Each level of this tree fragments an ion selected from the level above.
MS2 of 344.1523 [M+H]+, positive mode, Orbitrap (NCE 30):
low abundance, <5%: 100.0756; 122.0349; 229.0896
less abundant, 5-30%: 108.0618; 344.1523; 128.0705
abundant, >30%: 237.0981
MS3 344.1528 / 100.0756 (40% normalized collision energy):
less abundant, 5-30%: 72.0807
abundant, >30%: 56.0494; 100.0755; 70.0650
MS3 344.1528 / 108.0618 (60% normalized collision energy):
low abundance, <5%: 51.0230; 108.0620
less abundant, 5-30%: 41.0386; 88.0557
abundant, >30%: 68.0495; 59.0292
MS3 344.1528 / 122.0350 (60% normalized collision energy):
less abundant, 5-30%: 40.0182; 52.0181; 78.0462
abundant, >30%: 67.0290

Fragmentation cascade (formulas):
C14H20F2N5O3+, minus C9H10F2N4O2 gives C5H10NO+
C14H20F2N5O3+, minus C10H12N4O3 gives C4H8F2N+
C14H20F2N5O3+, minus C9H16F2N2O2 gives C5H4N3O+
What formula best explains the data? C14H19F2N5O3. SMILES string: N(C(=O)N1CCC(F)(F)C1)c1cnn(CC(=O)N2CCOCC2)c1.
